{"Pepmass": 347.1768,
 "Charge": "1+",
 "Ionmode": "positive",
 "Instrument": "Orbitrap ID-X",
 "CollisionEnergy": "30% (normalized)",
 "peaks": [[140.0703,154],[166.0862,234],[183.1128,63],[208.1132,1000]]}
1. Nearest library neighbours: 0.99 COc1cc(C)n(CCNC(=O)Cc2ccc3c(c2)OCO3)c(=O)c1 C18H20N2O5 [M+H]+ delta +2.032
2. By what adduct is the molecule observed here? [M+H]+
3. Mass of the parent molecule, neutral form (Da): 346.1693
4. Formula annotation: C19H23FN2O3
5. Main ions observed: 208.1132 C12H15FNO+; 183.1128 C9H15N2O2+; 166.0862 C9H12NO2+; 140.0703 C7H10NO2+
6. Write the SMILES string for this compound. COc1cc(C)n(CCNC(=O)CCc2ccc(F)c(C)c2)c(=O)c1
